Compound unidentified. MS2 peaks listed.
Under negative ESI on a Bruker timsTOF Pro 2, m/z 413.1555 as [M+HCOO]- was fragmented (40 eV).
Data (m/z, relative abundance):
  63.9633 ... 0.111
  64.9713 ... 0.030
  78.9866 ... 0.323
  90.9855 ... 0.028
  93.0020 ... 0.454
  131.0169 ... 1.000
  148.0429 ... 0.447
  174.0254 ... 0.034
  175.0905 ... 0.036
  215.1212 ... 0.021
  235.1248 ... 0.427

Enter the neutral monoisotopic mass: 368.1570. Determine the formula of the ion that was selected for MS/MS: C19H26FN2O5S-. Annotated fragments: 235.1248 C13H16FN2O-, 148.0429 C5H10NO2S-, 131.0169 C5H7O2S-, 93.0020 C2H5O2S-, 78.9866 CH3O2S-. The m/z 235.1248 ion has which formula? C13H16FN2O-. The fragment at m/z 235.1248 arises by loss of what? C6H10O4S. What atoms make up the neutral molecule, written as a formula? C18H25FN2O3S. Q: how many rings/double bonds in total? 7. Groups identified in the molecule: sulfone, urea, benzene ring, pyrrolidine, aryl fluoride. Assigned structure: CC1(Cc2ccc(F)cc2)CCCN1C(=O)NC1CCCS(=O)(=O)C1. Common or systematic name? N-(1,1-dioxo-1lambda6-thian-3-yl)-2-[(4-fluorophenyl)methyl]-2-methylpyrrolidine-1-carboxamide.
